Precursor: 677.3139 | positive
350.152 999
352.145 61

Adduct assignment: [2M+Na]+. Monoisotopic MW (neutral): 327.1617. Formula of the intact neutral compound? C15H25N3O3S. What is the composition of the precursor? C30H50N6NaO6S2+. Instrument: Bruker timsTOF Pro 2. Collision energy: 20 eV. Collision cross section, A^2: 261.9.
